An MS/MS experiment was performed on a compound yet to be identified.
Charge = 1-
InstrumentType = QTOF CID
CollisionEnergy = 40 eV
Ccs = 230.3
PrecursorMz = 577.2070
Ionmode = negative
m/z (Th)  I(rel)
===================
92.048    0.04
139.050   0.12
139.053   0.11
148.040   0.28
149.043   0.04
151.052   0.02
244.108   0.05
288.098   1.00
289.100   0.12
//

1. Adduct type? [2M-H]-
2. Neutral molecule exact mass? 289.1063
3. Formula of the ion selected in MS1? C28H29N6O8-
4. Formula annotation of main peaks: 288.098 C14H14N3O4-; 244.108 C13H14N3O2-; 148.040 C8H6NO2-; 139.050 C6H7N2O2-
5. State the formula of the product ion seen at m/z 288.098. C14H14N3O4-
6. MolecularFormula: C14H15N3O4
7. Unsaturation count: 9
8. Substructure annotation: carboxylic acid, amide, pyridine
9. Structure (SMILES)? Cc1noc(C)c1C(=O)NC(Cc1ccncc1)C(=O)O
